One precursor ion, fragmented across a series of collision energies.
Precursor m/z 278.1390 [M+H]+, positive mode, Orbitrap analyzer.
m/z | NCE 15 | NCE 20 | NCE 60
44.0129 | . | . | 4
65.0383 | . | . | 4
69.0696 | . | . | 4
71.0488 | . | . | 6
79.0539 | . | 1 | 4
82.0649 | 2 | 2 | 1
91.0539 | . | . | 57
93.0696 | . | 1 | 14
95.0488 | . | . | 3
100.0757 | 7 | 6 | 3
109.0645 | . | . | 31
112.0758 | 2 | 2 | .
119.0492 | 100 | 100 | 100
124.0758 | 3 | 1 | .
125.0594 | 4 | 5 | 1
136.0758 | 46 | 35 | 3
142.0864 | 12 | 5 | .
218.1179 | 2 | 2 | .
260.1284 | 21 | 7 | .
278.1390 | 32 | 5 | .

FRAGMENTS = 260.1284 C15H18NO3+; 142.0864 C7H12NO2+; 136.0758 C8H10NO+; 119.0492 C8H7O+; 109.0645 C7H9O+; 93.0696 C7H9+; 91.0539 C7H7+
FORMULA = C15H19NO4
SMILES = Cc1ccc(C(=O)NC2(CC(=O)O)CCOCC2)cc1
